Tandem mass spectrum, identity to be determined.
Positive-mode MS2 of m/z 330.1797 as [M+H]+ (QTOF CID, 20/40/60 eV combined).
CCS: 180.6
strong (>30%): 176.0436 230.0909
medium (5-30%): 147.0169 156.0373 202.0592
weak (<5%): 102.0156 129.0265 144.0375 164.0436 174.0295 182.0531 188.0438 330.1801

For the [M+H]+ case the neutral comes to 330.1797 - 1.0073 = 329.1724 Da.
Candidate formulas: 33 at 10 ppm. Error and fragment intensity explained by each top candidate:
C11H20FN9O2 +0.1 ppm, 99%
C16H22F3N3O +2.8 ppm, 100%
C14H19N9O +3.5 ppm, 99%
C14H27N5S2 +5.0 ppm, 99%
The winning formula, C16H22F3N3O, shows a +2.8 ppm deviation and RDBE 6.
The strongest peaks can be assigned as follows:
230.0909 C10H11F3N3+, loss of C6H12O
202.0592 C8H7F3N3+, loss of C8H16O
176.0436 C6H5F3N3+, loss of C10H18O
156.0373 C6H4F2N3+, loss of C10H19FO
147.0169 C5H2F3N2+, loss of C11H21NO
Fragment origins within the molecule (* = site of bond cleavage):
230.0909 *C1CCN(c2nccc(C(F)(F)F)n2)CC1
147.0169 *c1nccc(C(F)(F)F)n1
Identified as FC(F)(F)c1ccnc(N2CCC(OCC3CCCC3)CC2)n1 (molecular formula C16H22F3N3O).
Closely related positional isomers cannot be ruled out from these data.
